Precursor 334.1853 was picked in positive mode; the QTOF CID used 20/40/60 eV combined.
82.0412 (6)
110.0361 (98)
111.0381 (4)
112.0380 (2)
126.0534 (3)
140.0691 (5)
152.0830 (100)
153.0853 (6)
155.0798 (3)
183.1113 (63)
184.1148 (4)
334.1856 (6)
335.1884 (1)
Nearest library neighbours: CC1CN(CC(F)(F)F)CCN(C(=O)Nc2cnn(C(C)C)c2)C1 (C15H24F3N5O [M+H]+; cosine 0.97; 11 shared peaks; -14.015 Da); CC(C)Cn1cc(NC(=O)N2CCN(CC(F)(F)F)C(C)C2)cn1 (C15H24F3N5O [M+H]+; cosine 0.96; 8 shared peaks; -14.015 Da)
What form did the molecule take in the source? [M+H]+
Best-fit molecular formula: C14H22F3N5O
Assign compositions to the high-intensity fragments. 183.1113 C7H14F3N2+; 152.0830 C7H10N3O+; 140.0691 C5H9F3N+; 126.0534 C4H7F3N+; 110.0361 C4H4N3O+
Sum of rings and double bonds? 5
Substructure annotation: tertiary amine, urea, pyrazole, trifluoromethyl
Structure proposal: CC(C)n1ccc(NC(=O)N2CCCN(CC(F)(F)F)CC2)n1
